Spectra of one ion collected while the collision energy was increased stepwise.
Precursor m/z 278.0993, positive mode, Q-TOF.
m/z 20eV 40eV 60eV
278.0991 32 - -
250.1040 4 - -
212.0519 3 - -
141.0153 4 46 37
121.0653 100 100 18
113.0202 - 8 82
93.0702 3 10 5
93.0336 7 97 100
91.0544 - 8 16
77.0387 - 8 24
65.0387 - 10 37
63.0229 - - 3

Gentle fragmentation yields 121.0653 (C8H9O+) as the main ion, while stronger fragmentation makes 93.0336 (C6H5O+) the main ion.
State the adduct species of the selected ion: [M+H-CH3OH]+
Annotate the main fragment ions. 141.0153 C7H3F2O+; 121.0653 C8H9O+; 113.0202 C6H3F2+; 93.0336 C6H5O+; 91.0544 C7H7+; 77.0387 C6H5+; 65.0387 C5H5+
Determine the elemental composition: C16H17F2NO3
Deduced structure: COC(=O)C1C2CCC(C2)C1NC(=O)c1cccc(F)c1F
